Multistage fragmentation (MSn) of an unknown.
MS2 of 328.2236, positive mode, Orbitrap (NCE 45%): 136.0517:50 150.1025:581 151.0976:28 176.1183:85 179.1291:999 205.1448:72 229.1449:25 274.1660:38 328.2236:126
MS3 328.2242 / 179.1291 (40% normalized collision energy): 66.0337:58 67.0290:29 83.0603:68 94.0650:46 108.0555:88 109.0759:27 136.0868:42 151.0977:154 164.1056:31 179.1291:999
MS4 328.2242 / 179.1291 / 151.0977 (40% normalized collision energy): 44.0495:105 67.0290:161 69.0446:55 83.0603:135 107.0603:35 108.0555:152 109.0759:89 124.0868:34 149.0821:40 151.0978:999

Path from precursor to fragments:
C17H26N7+, minus C8H11N3 gives C9H15N4+, minus C2H4 gives C7H11N4+
Question: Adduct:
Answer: [M+H]+
Question: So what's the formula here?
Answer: C17H25N7
Question: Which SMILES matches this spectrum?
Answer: CCNc1cc(C)nc(N2CCN(c3ncc(CC)cn3)CC2)n1
